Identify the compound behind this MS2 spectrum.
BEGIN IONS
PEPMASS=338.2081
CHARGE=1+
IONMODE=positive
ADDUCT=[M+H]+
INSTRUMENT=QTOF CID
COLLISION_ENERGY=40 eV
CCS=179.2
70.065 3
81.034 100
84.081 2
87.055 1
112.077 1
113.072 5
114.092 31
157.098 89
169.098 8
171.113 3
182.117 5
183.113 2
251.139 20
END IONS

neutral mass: 337.2002
fragments: 157.098 C7H13N2O2+; 114.092 C6H12NO+; 81.034 C5H5O+
formula: C17H27N3O4
rdbe: 6
groups: tertiary amine; urea; morpholine; furan
smiles: C1(CN(Cc2ccco2)C(=O)NCCN2CCOCC2)CCCO1
